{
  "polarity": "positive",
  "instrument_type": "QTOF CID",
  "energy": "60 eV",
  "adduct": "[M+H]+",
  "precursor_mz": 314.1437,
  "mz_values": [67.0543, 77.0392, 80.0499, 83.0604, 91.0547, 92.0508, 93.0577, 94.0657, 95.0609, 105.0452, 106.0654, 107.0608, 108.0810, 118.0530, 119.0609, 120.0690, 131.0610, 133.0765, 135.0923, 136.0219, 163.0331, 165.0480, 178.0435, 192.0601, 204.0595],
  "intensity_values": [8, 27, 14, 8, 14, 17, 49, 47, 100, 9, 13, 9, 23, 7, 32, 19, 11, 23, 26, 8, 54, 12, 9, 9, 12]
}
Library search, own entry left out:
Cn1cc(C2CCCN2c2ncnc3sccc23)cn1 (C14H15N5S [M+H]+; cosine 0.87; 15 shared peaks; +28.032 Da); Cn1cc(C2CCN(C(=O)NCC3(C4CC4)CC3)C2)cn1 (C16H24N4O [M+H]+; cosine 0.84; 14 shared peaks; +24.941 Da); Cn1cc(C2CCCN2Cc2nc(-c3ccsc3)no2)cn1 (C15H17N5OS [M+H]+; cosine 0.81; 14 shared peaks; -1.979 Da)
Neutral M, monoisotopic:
313.1361
Which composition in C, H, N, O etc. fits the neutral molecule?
C16H19N5S
Identify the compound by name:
4-(1-{5,6-dimethylthieno[2,3-d]pyrimidin-4-yl}pyrrolidin-2-yl)-1-methyl-1H-pyrazole
Compound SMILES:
Cc1sc2ncnc(N3CCCC3c3cnn(C)c3)c2c1C
